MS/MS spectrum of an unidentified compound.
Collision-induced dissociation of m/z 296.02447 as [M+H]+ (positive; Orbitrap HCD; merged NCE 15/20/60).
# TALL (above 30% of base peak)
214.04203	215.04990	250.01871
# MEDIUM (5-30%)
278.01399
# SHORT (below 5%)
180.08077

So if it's [M+H]+, the molecule itself is 296.02447 - 1.0073 = 295.0172 Da.
29 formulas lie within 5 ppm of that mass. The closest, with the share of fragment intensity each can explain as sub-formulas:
C9H8ClF2N3O4 +0.2 ppm, 99%
C8H8F2N3O5P +0.8 ppm, 99%
C5H13Cl2FN5O2P +1.4 ppm, 100%
C14H11Cl2NO2 +1.7 ppm, 100%
C13H11ClNO3P +2.3 ppm, 100%
Coverage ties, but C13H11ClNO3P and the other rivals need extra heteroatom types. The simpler C14H11Cl2NO2 is right (+1.7 ppm; RDBE 9).
Given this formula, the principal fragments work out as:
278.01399 C14H10Cl2NO+, loss of water (H2O)
250.01871 C13H10Cl2N+, loss of formic acid (or H2O + CO) (CH2O2)
215.04990 C13H10ClN+, loss of CH2ClO2
214.04203 C13H9ClN+, loss of CH3ClO2
Compound: diclofenac. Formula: C14H11Cl2NO2. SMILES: O=C(O)Cc1ccccc1Nc1c(Cl)cccc1Cl.
